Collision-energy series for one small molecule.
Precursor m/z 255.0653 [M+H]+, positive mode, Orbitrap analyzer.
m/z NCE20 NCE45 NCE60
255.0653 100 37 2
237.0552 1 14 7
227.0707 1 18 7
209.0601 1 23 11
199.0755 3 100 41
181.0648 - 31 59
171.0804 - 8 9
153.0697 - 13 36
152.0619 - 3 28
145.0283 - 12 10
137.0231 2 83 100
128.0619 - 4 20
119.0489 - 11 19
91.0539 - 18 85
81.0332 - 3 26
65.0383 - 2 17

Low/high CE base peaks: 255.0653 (C15H11O4+) / 137.0231 (C7H5O3+).
- Give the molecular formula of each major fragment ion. 237.0552 C15H9O3+, 227.0707 C14H11O3+, 209.0601 C14H9O2+, 199.0755 C13H11O2+, 181.0648 C13H9O+, 145.0283 C9H5O2+, 137.0231 C7H5O3+, 119.0489 C8H7O+
- Identify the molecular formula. C15H10O4
- From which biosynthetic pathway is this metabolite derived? Shikimates and Phenylpropanoids > Flavonoids
- SMILES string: O=C1C(=Cc2ccc(O)cc2)Oc2cc(O)ccc21
- What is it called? Hispidol
- Organism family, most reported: Fabaceae
